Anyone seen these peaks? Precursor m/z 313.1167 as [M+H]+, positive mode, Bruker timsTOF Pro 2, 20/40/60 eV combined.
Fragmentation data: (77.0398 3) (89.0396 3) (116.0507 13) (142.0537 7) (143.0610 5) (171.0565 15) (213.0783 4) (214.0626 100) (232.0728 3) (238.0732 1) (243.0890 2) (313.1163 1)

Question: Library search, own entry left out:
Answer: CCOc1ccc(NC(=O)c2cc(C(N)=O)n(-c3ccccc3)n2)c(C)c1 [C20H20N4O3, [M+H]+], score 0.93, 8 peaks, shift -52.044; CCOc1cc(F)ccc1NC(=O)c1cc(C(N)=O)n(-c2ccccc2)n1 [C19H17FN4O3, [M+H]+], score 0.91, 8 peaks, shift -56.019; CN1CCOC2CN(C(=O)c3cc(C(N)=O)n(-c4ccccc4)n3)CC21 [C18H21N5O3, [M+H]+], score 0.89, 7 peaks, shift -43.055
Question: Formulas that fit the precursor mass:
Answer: C8H15F3N8S (+0.6 ppm), C10H21FN4O2S2 (+1.4 ppm), C13H12N8O2 (+3.5 ppm), C8H12F4N8O (+7.7 ppm); 51 CHNOPSFCl formulas within 10 ppm
Question: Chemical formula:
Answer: C13H12N8O2
Question: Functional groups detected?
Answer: amide; benzene ring; pyrazole
Question: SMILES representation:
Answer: c1(C(N)=O)cc(C(=O)NCc2nnn[nH]2)nn1-c1ccccc1
